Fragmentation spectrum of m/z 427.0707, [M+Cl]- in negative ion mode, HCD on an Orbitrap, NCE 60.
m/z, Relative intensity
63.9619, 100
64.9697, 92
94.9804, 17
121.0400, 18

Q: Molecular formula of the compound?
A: C16H19F3N2O4S
Q: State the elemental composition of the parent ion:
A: C16H19ClF3N2O4S-
Q: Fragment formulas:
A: 64.9697 HO2S-; 63.9619 O2S-
Q: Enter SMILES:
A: C1CS(=O)(=O)CCC12CC2C(=O)NCc1ccc(OCC(F)(F)F)nc1
